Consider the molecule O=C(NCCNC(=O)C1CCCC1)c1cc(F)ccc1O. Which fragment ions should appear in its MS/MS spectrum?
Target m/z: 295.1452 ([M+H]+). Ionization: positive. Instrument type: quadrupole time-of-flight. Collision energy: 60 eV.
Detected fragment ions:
69.0702(42%) <C5H9+>
83.0294(31%) <C5H4F+>
111.0242(32%) <C6H4FO+>
138.0349(3%) <C7H5FNO+>
139.0193(100%) <C7H4FO2+>
140.1072(25%) <C8H14NO+>
182.0620(9%) <C9H9FNO2+>
